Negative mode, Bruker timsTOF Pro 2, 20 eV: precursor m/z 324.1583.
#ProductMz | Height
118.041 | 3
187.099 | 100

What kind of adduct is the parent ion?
[M-H]-
Neutral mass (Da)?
325.1651
Candidate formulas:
C18H22F3NO (+0.7 ppm), C16H19N7O (+1.4 ppm), C15H29ClFNOS (+4.1 ppm), C14H29FNO2PS (+4.6 ppm); 33 CHNOPSFCl formulas within 10 ppm
Composition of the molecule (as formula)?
C16H19N7O
Elemental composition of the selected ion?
C16H18N7O-
Sum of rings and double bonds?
11
Annotated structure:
Cn1nccc1CNC(=O)N1CCN(c2ccc(C#N)cn2)CC1
